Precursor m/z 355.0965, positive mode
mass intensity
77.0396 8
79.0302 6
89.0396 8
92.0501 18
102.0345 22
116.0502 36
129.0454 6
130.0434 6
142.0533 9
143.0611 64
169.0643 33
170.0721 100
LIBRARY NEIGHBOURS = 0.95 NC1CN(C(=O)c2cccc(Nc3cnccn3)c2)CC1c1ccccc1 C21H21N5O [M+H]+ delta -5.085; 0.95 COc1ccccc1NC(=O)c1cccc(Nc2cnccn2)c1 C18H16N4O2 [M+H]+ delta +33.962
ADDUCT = [M+H]+
FORMULA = C18H15ClN4O2
NAME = N-(4-chloro-2-methoxyphenyl)-3-[(pyrazin-2-yl)amino]benzamide
SMILES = COc1cc(Cl)ccc1NC(=O)c1cccc(Nc2cnccn2)c1
INSTRUMENT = Bruker timsTOF Pro 2
COLLISION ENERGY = 60 eV
CCS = 192.7
